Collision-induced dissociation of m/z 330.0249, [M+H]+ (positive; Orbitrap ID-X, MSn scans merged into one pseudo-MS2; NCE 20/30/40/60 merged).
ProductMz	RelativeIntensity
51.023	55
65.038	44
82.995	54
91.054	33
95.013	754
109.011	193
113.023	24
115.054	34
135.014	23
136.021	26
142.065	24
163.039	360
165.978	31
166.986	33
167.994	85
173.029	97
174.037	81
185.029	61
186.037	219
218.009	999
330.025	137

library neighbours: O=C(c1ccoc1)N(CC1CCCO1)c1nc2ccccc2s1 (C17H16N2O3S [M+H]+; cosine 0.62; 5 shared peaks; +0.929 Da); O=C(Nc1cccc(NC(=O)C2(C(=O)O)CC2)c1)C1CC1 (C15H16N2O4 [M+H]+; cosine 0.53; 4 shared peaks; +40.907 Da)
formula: C16H11NO3S2
precursor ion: C16H12NO3S2+
fragments: 218.009 C11H8NS2+, 167.994 C7H6NS2+, 166.986 C7H5NS2+, 165.978 C7H4NS2+, 163.039 C9H7O3+, 95.013 C5H3O2+, 82.995 C4H3S+, 51.023 C4H3+
smiles: c1ccoc1C(=O)OCC#CCSc1nc2ccccc2s1
